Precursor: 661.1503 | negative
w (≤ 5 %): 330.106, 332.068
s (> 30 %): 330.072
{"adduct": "[2M-H]-", "neutral_mass": "331.0787", "formula": "C15H16ClF2NO3", "fragments": "330.072 C15H15ClF2NO3-", "instrument": "Bruker timsTOF Pro 2", "collision_energy": "20 eV", "ccs": "239.8"}
